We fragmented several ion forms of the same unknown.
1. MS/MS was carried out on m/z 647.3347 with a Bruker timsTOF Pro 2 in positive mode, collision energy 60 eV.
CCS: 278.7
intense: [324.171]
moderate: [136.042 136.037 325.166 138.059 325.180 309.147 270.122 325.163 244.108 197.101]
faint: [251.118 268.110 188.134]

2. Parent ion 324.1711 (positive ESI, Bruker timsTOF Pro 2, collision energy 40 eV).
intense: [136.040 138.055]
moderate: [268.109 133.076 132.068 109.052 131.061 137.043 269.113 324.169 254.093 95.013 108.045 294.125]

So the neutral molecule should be 323.1637 from 647.3347 as [2M+H]+, 323.1638 from 324.1711 as [M+H]+.
{"formula": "C19H21N3O2", "fragments": "from the [M+H]+ precursor, 268.109 C15H14N3O2+, 138.055 C7H8NO2+, 136.040 C7H6NO2+, 133.076 C8H9N2+, 132.068 C8H8N2+", "smiles": "Cn1cc(C(=O)N2CCN(CC3CC3)c3ccccc32)ccc1=O"}
